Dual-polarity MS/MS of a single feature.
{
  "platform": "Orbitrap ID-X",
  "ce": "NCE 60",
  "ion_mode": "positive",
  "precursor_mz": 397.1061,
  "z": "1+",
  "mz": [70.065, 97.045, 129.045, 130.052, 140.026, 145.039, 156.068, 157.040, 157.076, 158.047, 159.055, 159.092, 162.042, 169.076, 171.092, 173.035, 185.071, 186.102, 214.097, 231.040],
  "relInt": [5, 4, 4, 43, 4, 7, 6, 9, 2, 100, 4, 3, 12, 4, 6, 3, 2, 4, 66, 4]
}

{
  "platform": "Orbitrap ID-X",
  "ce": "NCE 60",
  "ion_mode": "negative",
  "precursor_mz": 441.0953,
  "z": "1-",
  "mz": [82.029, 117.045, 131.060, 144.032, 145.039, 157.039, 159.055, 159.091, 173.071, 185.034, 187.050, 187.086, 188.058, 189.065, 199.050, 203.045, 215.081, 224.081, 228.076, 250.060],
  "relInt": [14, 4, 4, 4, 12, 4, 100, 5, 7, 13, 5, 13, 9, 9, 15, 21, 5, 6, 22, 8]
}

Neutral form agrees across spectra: 396.0988 from 397.1061 as [M+H]+, 396.0971 from 441.0953 as [M+HCOO]-.
Question: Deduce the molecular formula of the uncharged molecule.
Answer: C20H17ClN4O3
Question: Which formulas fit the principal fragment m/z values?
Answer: from the [M+HCOO]- precursor, 189.065 C10H9N2O2-, 173.071 C10H9N2O-, 159.055 C9H7N2O-, 145.039 C8H5N2O-, 82.029 C4H4NO-
Question: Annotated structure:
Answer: O=C(Cn1c(=O)cnc2cc(C(=O)NC3CC3)ccc21)Nc1ccc(Cl)cc1
